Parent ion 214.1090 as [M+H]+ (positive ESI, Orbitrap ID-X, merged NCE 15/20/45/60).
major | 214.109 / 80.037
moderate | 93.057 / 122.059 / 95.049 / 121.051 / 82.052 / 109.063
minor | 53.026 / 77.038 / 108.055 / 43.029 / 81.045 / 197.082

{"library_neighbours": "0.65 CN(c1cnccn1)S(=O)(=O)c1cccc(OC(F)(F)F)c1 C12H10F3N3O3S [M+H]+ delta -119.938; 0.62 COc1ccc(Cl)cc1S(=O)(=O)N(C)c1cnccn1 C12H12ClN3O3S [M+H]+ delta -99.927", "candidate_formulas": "C11H11N5 (+1.3 ppm), C7H16FNO5 (+2.2 ppm), C8H12FN5O (-4.1 ppm)", "formula": "C11H11N5", "diagnostic_ions": "77.038 = phenyl", "rdbe": "9", "smiles": "c1cc(N=Nc2ccccc2)c(N)nc1N", "name": "phenazopyridine"}
